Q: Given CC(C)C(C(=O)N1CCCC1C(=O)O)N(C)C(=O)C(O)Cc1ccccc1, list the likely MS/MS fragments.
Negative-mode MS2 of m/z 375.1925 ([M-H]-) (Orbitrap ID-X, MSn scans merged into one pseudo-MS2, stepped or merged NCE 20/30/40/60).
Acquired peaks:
m/z          intensity    Annotation
101.0396     11           C8H5-
114.0559     100          C5H8NO2-
117.0345     7
119.0502     27           C8H7O-
169.0743     10           C8H11NO3-
375.1904     3
